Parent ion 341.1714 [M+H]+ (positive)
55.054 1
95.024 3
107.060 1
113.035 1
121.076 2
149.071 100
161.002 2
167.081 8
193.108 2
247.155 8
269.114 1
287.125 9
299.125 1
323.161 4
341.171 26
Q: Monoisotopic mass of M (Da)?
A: 340.1648
Q: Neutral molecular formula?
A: C17H20N6O2
Q: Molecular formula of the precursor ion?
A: C17H21N6O2+
Q: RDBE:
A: 11
Q: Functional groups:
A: amide, pyridine, pyrazole
Q: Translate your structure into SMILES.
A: CCn1c(C)cc2[nH]nc(NC(=O)c3ccnn3C3CCC3)c2c1=O
Q: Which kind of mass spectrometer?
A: Orbitrap ID-X
Q: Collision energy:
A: NCE 20
